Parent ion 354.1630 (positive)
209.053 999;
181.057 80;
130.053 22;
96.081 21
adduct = [M+H]+
formula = C17H21F2N3O3
fragments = 209.053 C10H7F2N2O+, 181.057 C9H7F2N2+
groups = amide; alcohol; methoxy; benzene ring; piperidine; imidazole
smiles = FC(F)c1nc2cc(C(=O)N3CCCC(CO)(OC)C3)ccc2n1C
instrument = Bruker timsTOF Pro 2
collision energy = 40 eV
ccs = 183.2
